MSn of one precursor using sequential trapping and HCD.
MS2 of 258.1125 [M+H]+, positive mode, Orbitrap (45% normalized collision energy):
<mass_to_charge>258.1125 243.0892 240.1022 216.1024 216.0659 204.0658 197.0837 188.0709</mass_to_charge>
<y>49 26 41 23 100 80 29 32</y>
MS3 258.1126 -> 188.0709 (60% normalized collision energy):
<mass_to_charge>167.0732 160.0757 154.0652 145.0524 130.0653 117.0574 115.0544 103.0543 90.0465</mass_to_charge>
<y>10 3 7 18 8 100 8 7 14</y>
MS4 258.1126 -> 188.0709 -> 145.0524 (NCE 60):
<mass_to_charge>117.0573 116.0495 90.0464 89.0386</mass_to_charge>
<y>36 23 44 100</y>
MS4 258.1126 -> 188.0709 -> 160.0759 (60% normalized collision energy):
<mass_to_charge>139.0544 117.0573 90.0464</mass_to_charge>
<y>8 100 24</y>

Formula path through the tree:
C15H16NO3+ -(C4H6O)-> C11H10NO2+ -(C2H3O)-> C9H7NO+
C15H16NO3+ -(C4H6O)-> C11H10NO2+ -(CO)-> C10H10NO+
formula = C15H15NO3
class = Quinolones and derivatives
name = Haplamine
smiles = COc1ccc2[nH]c(=O)c3c(c2c1)OC(C)(C)C=C3
